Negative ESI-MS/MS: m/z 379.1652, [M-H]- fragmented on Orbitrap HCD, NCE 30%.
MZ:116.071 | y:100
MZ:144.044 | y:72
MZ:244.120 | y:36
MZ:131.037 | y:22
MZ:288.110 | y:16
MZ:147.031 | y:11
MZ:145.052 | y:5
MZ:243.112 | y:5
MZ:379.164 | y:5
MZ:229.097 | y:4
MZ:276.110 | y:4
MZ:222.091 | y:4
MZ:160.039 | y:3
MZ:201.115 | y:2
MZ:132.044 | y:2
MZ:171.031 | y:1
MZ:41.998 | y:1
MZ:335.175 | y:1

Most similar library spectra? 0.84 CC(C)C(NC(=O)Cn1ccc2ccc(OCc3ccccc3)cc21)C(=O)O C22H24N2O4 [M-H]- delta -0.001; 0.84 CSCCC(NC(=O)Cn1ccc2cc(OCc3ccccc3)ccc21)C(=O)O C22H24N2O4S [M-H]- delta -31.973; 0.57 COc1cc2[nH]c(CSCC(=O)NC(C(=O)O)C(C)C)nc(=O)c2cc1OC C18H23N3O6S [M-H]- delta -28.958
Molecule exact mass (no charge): 380.1736
Formulas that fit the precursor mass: C17H24F4N2O3 (+0.4 ppm), C15H21FN8O3 (+1.1 ppm), C14H25F5N2O4 (-2.6 ppm), C22H24N2O4 (-3.0 ppm), C19H34Cl2OS (+4.6 ppm); 41 CHNOPSFCl formulas within 5 ppm
Formula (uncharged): C22H24N2O4
Ion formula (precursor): C22H23N2O4-
Peak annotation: 288.110 C15H16N2O4-, 244.120 C14H16N2O2-, 144.044 C9H6NO-, 131.037 C8H5NO-, 116.071 C5H10NO2-
Lost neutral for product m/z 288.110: C7H7
Detected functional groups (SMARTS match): carboxylic acid, amide, benzene ring, indole
Tentative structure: CC(C)C(NC(=O)Cn1ccc2cc(OCc3ccccc3)ccc21)C(=O)O
